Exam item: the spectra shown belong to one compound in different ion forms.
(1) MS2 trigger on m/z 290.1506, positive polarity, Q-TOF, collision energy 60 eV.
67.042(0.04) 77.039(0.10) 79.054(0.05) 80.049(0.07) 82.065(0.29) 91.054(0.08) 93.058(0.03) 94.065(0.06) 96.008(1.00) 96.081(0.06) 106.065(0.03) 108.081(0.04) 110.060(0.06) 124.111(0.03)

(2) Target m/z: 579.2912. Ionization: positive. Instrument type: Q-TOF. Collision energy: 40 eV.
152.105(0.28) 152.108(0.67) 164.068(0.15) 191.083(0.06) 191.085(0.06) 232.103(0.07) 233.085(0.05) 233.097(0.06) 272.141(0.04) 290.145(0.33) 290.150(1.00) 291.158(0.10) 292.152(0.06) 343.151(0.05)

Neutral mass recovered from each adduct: 289.1433 from 290.1506 as [M+H]+, 289.1420 from 579.2912 as [2M+H]+.
formula: C15H19N3O3
fragments: from the [2M+H]+ precursor, 290.150 C15H20N3O3+, 191.083 C10H11N2O2+, 152.108 C9H14NO+
smiles: O=C(c1ccon1)N1CCC2C(CCC(=O)N2C2CC2)C1
